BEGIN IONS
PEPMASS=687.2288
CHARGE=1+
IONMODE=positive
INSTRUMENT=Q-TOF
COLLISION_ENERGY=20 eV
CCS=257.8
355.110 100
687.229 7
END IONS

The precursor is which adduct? [2M+Na]+. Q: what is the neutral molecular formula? C17H20N2O3S.
